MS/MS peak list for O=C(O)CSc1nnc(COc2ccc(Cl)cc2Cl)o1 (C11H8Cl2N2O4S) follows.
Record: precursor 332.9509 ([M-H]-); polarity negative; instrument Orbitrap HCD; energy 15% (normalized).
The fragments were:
{"Mz": [41.998,160.955,200.950,242.972,258.966,274.944],
 "I": [0.34,1.00,0.03,0.48,0.11,0.05]}
